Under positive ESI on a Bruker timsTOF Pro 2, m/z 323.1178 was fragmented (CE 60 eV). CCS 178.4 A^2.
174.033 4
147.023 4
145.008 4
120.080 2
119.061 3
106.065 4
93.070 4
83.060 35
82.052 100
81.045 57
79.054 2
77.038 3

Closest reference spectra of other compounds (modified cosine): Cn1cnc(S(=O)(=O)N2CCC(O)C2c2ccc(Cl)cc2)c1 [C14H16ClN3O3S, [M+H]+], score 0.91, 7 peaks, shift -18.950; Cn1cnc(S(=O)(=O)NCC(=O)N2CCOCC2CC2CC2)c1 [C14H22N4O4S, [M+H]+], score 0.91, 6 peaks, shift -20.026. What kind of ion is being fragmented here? [M+H]+. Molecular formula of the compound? C14H18N4O3S. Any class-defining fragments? 77.038 = phenyl. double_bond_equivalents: 8. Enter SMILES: CCc1ccc(NC(=O)CNS(=O)(=O)c2cn(C)cn2)cc1.
